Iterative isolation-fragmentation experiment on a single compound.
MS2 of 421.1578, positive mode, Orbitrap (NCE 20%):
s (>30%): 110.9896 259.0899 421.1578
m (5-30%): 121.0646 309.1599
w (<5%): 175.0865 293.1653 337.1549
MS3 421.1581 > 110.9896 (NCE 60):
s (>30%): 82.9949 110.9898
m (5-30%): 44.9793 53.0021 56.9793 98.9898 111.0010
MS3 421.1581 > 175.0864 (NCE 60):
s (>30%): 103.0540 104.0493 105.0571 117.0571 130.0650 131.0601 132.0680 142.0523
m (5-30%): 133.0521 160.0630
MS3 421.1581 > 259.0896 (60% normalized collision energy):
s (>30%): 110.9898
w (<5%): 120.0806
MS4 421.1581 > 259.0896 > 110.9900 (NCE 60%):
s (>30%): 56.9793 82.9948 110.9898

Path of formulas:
C24H25N2O3S+ -(C19H22N2O2)-> C5H3OS+
C24H25N2O3S+ -(C14H14O2S)-> C10H11N2O+
C24H25N2O3S+ -(C10H10O2)-> C14H15N2OS+ -(C9H12N2)-> C5H3OS+
Which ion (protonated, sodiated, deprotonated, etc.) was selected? [M+H]+
Best-fit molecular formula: C24H24N2O3S
Structure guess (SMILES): COc1ccc(CCC(=O)Nc2ccc3c(c2)CN(C(=O)c2cccs2)CC3)cc1
